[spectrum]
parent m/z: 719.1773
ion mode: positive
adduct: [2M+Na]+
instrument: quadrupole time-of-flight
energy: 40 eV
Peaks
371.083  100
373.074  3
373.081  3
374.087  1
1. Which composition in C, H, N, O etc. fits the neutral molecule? C17H17FN2O3S
